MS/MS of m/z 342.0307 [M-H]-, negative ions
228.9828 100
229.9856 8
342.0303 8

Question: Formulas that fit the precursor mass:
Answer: C15H15Cl2NO4 (+0.5 ppm), C10H17NO8S2 (-4.6 ppm), C7H16Cl2FN3O7 (+8.9 ppm); 111 CHNOPSFCl formulas within 10 ppm
Question: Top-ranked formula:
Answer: C15H15Cl2NO4
Question: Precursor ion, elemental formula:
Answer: C15H14Cl2NO4-
Question: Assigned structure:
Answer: C(=O)(O)C1COCCN1C(=O)C1CC1c1ccc(Cl)cc1Cl
Question: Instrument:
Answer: Bruker timsTOF Pro 2
Question: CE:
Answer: 20 eV
Question: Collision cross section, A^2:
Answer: 178.3
